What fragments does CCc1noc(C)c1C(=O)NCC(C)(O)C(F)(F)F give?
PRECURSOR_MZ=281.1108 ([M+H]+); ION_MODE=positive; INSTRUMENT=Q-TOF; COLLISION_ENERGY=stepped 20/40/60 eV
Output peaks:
Mz:68.0141 I:0.24
Mz:96.0449 I:0.43 annotation:C5H6NO+
Mz:110.0610 I:0.03
Mz:111.0445 I:0.02
Mz:138.0555 I:1.00
Mz:281.1115 I:0.64 annotation:C11H16F3N2O3+
